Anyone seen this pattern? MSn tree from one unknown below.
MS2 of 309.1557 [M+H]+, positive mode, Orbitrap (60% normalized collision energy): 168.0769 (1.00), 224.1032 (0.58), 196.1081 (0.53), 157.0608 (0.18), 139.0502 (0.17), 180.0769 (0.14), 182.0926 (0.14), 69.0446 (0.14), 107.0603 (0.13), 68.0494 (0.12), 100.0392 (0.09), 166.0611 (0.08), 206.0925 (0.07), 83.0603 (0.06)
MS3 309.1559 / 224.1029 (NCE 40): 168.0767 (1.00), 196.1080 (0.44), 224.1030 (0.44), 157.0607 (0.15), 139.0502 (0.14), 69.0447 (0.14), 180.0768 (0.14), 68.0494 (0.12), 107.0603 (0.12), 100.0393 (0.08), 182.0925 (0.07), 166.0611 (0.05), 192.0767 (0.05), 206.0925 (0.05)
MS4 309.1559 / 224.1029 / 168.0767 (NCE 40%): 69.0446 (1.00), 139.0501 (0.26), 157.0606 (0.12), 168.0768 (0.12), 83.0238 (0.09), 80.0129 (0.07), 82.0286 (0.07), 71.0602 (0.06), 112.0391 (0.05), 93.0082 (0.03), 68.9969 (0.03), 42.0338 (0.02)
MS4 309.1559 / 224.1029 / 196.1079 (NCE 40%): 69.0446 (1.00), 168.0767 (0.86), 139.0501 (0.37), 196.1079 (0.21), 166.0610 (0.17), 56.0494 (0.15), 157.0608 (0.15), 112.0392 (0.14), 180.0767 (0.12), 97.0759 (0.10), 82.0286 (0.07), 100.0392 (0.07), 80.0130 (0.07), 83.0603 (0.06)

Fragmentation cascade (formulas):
C14H21N4O4+, minus C4H7NO gives C10H14N3O3+, minus C3H4O gives C7H10N3O2+
C14H21N4O4+, minus C4H7NO gives C10H14N3O3+, minus CO gives C9H14N3O2+
Question: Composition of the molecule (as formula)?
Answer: C14H20N4O4
Question: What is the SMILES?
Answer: COc1cc(OC)nc(N2CCOC(C(=O)NC3CC3)C2)n1
